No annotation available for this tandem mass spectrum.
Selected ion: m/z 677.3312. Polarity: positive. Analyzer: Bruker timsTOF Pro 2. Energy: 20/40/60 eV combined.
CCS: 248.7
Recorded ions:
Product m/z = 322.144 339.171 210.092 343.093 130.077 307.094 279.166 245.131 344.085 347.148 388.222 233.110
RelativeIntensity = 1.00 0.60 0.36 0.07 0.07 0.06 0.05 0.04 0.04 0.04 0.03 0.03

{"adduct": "[2M+H]+", "formula": "C20H22N2O3", "smiles": "NCc1ccc(-c2cccc(C(=O)NC3CCC(C(=O)O)C3)c2)cc1", "name": "rac-(1R,3S)-3-[4'-(aminomethyl)-[1,1'-biphenyl]-3-amido]cyclopentane-1-carboxylic acid"}
